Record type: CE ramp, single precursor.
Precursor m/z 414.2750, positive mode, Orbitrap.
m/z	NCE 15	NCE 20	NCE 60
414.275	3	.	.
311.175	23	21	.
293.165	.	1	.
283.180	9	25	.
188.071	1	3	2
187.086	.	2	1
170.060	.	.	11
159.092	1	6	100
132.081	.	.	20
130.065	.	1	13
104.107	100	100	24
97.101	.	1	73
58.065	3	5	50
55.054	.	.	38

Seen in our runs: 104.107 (C5H14NO+) tops the low-energy scan, 159.092 (C10H11N2+) tops the high-energy scan.
ADDUCT: [M+H]+
FRAGMENTS: 311.175 C19H23N2O2+, 283.180 C18H23N2O+, 170.060 C11H8NO+, 159.092 C10H11N2+, 132.081 C9H10N+, 130.065 C9H8N+, 104.107 C5H14NO+, 97.101 C7H13+
FORMULA: C24H35N3O3
CLASS: Amino acids, peptides, and analogues
SMILES: CCOCCCNC(=O)C(Cc1c[nH]c2ccccc12)NC(=O)C1CCC(C)CC1
NAME: N-(3-ETHOXYPROPYL)-3-(1H-INDOL-3-YL)-2-[(4-METHYLCYCLOHEXYL)FORMAMIDO]PROPANAMIDE
